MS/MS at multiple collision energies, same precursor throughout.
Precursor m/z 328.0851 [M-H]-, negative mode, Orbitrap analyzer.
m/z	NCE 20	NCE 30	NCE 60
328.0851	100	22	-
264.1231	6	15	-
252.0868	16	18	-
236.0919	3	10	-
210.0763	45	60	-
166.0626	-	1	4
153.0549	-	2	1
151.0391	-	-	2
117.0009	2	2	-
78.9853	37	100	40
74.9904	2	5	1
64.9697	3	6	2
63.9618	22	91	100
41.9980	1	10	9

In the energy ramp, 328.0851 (C14H18NO6S-) starts as the base peak and 63.9618 (O2S-) ends as it.
1. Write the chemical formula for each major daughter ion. 264.1231 C14H18NO4-; 236.0919 C12H14NO4-; 210.0763 C10H12NO4-; 78.9853 CH3O2S-; 63.9618 O2S-; 41.9980 CNO-
2. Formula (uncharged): C14H19NO6S
3. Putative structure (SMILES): COc1cc(C(=O)NC2CCS(=O)(=O)C2)cc(OC)c1OC
